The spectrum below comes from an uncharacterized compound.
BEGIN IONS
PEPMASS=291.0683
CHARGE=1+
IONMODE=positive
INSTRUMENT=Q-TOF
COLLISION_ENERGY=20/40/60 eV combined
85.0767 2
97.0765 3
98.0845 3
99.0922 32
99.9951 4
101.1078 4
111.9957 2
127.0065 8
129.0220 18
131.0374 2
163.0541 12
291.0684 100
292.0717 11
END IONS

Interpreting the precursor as [M+H]+ gives M = 291.0683 - 1.0073, i.e. 290.0610 Da.
Formula: C10H15ClN4O2S, +2.1 ppm, RDBE 5 (one of 53 candidates at 10 ppm).
Diagnostic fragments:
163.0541 C5H11N2O2S+, loss of C5H5ClN2
129.0220 C5H6ClN2+, loss of C5H10N2O2S
127.0065 C5H4ClN2+, loss of C5H12N2O2S
101.1078 C5H13N2+, loss of C5H3ClN2O2S
99.0922 C5H11N2+, loss of C5H5ClN2O2S
Correct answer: C1CCNCCN1S(=O)(=O)c1cc(Cl)cnc1N with formula C10H15ClN4O2S
